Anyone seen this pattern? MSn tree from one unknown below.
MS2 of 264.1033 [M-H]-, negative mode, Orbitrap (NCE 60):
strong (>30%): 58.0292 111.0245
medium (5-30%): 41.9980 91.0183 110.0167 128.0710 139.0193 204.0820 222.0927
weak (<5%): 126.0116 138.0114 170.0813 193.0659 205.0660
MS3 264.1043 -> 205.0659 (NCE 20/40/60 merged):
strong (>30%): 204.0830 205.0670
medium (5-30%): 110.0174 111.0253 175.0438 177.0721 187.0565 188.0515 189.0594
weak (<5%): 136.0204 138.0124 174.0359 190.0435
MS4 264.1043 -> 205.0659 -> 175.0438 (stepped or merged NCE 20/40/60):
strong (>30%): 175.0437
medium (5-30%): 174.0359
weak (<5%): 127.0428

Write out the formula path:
C14H15FNO3- -(C2H5NO)-> C12H10FO2-
Q: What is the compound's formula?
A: C14H16FNO3
Q: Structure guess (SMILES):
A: CC(=O)N1CCC(C(=O)c2cc(F)ccc2O)CC1
